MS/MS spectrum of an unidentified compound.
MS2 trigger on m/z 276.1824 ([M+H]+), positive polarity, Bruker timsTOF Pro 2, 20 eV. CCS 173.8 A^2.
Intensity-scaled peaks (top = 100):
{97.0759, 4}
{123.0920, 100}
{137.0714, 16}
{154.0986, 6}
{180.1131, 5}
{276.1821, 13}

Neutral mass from [M+H]+: 276.1824 - 1.0073 = 275.1751 Da.
Against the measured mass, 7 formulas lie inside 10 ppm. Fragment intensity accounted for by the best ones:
C14H21N5O +1.9 ppm, 100%
C11H22FN5O2 -2.3 ppm, 84%
C12H26N3O2P -4.1 ppm, 84%
Highest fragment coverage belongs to C14H21N5O, which deviates by +1.9 ppm and has RDBE 7.
Sub-formulas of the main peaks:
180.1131 C9H14N3O+, loss of C5H8N2
154.0986 C7H12N3O+, loss of C7H10N2
137.0714 C7H9N2O+, loss of C7H13N3
123.0920 C7H11N2+, loss of C7H11N3O
97.0759 C5H9N2+, loss of C9H13N3O
Substructure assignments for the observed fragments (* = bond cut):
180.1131 *C(C)NC(=O)c1cnn(CC)c1C
154.0986 *NC(=O)c1cnn(CC)c1C
137.0714 *C(=O)c1cnn(CC)c1C
123.0920 *C(C)c1c(C)n[nH]c1C
Answer: N-[1-(3,5-dimethyl-1H-pyrazol-4-yl)ethyl]-1-ethyl-5-methyl-1H-pyrazole-4-carboxamide; C14H21N5O; c1(C)n[nH]c(C)c1C(C)NC(=O)c1cnn(CC)c1C
